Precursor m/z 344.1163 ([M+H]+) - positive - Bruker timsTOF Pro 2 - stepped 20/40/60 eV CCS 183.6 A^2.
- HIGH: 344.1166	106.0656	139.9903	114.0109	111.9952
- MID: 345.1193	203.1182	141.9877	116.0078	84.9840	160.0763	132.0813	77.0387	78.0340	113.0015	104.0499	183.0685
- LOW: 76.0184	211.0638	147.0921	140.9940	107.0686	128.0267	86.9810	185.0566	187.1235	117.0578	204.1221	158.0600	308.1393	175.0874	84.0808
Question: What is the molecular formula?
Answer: C18H18ClN3O2
Question: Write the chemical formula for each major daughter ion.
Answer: 203.1182 C12H15N2O+, 139.9903 C6H3ClNO+, 114.0109 C5H5ClN+, 111.9952 C5H3ClN+, 106.0656 C7H8N+
Question: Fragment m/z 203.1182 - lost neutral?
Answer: C6H4ClNO
Question: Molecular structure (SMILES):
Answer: CCN(C(=O)c1ccncc1Cl)C1CCN(c2ccccc2)C1=O
Question: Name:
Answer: 3-chloro-N-ethyl-N-(2-oxo-1-phenylpyrrolidin-3-yl)pyridine-4-carboxamide
